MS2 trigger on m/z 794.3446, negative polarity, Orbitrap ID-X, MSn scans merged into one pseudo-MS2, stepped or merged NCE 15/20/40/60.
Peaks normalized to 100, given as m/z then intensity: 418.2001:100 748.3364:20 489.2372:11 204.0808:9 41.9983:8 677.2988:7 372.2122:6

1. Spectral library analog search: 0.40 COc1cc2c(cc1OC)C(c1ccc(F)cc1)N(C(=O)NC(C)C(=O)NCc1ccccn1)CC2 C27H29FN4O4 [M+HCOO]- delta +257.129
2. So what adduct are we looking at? [M+HCOO]-
3. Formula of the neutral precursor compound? C39H51N5O8S
4. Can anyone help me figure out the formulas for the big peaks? 748.3364 C39H50N5O8S-, 418.2001 C18H32N3O6S-, 41.9983 CNO-
5. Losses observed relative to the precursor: CH2O2 (formic acid from the adduct) to 748.3364
6. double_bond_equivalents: 17
7. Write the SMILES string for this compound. C(=O)(CCCCC1SCC2NC(=O)NC21)NCCOCCOCCOCCOCCC(=O)NCCC(=O)N1Cc2ccccc2C#Cc2ccccc21
8. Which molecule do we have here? DBCO-PEG4-Biotin
